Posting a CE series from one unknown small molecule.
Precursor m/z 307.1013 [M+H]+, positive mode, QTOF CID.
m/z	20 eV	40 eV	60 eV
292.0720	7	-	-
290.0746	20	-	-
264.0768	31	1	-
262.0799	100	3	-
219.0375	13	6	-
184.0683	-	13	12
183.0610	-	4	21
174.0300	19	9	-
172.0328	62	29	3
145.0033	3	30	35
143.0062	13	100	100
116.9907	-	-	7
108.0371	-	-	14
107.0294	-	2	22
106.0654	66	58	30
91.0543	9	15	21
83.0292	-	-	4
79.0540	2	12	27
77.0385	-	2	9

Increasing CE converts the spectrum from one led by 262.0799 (C15H14ClFN+) to one led by 143.0062 (C7H5ClF+).
Q: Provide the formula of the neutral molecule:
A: C16H16ClFN2O
Q: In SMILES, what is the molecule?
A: CN(Cc1ccc(Cl)c(F)c1)C(=O)C(N)c1ccccc1
Q: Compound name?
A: 2-amino-N-[(4-chloro-3-fluorophenyl)methyl]-N-methyl-2-phenylacetamide
